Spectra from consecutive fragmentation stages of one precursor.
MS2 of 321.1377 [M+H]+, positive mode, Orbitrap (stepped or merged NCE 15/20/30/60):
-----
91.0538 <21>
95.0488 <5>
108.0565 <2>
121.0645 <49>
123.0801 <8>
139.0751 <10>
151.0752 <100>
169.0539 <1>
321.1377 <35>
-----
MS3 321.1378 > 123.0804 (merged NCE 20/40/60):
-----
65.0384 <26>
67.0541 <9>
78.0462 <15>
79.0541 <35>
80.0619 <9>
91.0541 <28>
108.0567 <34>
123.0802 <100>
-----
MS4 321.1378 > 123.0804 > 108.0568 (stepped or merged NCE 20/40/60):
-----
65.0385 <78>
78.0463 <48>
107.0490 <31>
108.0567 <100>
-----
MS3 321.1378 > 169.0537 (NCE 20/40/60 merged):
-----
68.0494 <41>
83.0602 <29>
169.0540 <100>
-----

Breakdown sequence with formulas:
C15H21N4O2S+ -(C7H10N4OS)-> C8H11O+ -(CH3)-> C7H8O+
C15H21N4O2S+ -(C9H12O2)-> C6H9N4S+
FORMULA: C15H20N4O2S
NAME: 1-[(2,5-dimethoxyphenyl)methyl]-4-(1,3,4-thiadiazol-2-yl)piperazine
SMILES: COc1ccc(OC)c(CN2CCN(c3nncs3)CC2)c1
